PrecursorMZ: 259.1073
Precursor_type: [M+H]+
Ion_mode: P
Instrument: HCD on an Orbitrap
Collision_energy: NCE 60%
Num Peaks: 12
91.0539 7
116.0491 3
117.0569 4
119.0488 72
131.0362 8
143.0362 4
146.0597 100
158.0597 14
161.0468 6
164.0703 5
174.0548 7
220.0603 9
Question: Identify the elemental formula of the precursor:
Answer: C14H15N2O3+
Question: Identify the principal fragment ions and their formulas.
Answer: 174.0548 C10H8NO2+; 161.0468 C9H7NO2+; 158.0597 C10H8NO+; 146.0597 C9H8NO+; 143.0362 C9H5NO+; 131.0362 C8H5NO+; 117.0569 C8H7N+; 116.0491 C8H6N+
Question: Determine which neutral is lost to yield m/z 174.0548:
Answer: C4H7NO
Question: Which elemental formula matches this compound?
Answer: C14H14N2O3
Question: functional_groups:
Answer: amide; methoxy; benzene ring; pyridine
Question: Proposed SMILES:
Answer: COc1ccc2[nH]c(=O)c(C(=O)NC3CC3)cc2c1
